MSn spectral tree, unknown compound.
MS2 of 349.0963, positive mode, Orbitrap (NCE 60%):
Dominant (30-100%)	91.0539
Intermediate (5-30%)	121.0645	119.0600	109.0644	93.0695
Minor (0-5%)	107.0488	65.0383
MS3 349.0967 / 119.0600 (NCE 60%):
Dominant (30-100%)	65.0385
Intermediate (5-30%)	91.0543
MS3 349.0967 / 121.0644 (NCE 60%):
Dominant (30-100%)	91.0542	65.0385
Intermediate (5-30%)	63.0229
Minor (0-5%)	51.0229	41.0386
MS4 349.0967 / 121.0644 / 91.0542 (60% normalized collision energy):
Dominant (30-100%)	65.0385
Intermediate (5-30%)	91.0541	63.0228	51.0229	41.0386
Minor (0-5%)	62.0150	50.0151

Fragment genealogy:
C15H17N4O4S+, minus C7H8N4O3S gives C8H9O+, minus CH2O gives C7H7+
What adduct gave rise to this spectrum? [M+H]+. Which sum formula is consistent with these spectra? C15H16N4O4S. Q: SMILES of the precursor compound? COc1ccccc1Cn1cnc2c(c(S(C)(=O)=O)nn2C)c1=O.
